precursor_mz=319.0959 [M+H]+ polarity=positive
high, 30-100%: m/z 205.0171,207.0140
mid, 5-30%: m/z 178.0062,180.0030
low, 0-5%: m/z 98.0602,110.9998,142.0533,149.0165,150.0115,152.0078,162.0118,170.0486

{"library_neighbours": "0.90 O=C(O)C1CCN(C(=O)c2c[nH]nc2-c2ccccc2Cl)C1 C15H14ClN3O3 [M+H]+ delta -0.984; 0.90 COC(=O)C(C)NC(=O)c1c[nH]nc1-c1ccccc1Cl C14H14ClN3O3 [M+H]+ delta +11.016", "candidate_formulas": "C15H15ClN4O2 (+0.8 ppm), C10H18ClF3N4S (-2.1 ppm), C9H19FN2O7S (-3.4 ppm), C18H19FS2 (-8.2 ppm), C14H16F2O6 (-9.0 ppm); 76 CHNOPSFCl formulas within 10 ppm", "formula": "C15H15ClN4O2", "fragments": "205.0171 C10H6ClN2O+", "name": "3-(3-chlorophenyl)-N-[(5-oxopyrrolidin-2-yl)methyl]-1H-pyrazole-4-carboxamide", "smiles": "O=C1CCC(CNC(=O)c2c[nH]nc2-c2cccc(Cl)c2)N1", "instrument": "Bruker timsTOF Pro 2", "collision_energy": "40 eV", "ccs": "176.7"}
